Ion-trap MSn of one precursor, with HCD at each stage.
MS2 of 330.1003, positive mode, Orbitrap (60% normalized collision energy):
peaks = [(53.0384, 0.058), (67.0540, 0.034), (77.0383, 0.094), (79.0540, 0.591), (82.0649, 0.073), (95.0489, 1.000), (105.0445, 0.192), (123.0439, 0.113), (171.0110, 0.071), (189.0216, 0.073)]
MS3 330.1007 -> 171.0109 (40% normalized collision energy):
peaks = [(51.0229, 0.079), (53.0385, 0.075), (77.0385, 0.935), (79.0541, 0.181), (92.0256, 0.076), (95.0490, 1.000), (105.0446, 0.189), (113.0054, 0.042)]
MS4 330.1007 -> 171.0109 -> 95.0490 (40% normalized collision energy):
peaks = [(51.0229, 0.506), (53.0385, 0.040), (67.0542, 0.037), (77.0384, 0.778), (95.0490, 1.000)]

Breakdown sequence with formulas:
C14H20NO6S+ -(C7H13NO3)-> C7H7O3S+ -(CO2S)-> C6H7O+
- Ion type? [M+H]+
- Which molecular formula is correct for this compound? C14H19NO6S
- In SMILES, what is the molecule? COc1ccccc1S(=O)(=O)N1CCC(OCC(=O)O)CC1
